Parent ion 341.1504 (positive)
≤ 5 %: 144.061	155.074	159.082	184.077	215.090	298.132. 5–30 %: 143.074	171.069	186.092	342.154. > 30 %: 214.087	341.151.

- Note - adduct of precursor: [M+H]+
- Best-fit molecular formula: C19H20N2O4
- Give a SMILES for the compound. COc1ccc(-c2cncc(C(=O)N3CCC(C)(C(=O)O)C3)c2)cc1
- Name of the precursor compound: 1-[5-(4-methoxyphenyl)pyridine-3-carbonyl]-3-methylpyrrolidine-3-carboxylic acid
- MS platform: Bruker timsTOF Pro 2
- Which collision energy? 20/40/60 eV combined
- Collision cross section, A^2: 188.0
